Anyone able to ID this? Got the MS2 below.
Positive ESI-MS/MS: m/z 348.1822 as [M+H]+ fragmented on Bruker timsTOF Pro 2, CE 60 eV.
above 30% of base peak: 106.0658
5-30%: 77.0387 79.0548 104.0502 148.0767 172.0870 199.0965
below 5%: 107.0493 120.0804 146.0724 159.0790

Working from [M+H]+: M = 348.1822 - 1.0073 = 347.1749 Da.
41 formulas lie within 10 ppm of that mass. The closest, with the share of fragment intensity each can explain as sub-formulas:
C20H21N5O +0.9 ppm, 97%
C17H22FN5O2 -2.4 ppm, 97%
C12H25N7O3S +2.8 ppm, 98%
C18H26N3O2P -3.9 ppm, 97%
C19H26ClN3O -4.4 ppm, 97%
Tie-break: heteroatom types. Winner C20H21N5O (+0.9 ppm, RDBE 13); runner-up C12H25N7O3S needs more element kinds.
Taking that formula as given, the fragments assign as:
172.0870 C10H10N3+, loss of C10H12N2O
148.0767 C9H10NO+, loss of C11H12N4
146.0724 C8H8N3+, loss of C12H14N2O
106.0658 C7H8N+, loss of C13H14N4O
104.0502 C7H6N+, loss of C13H16N4O
79.0548 C6H7+, loss of C14H15N5O
77.0387 C6H5+, loss of C14H17N5O; phenyl
Fragment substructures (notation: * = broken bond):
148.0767 *Cc1cccc(NC(C)=O)c1
146.0724 *c1nnc(-c2ccccc2)n1*
106.0658 *Cc1cccc(N*)c1
104.0502 *Cc1cccc(N*)c1
Best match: CC(=O)Nc1cccc(CN2CCn3c(nnc3-c3ccccc3)C2)c1 [C20H21N5O]
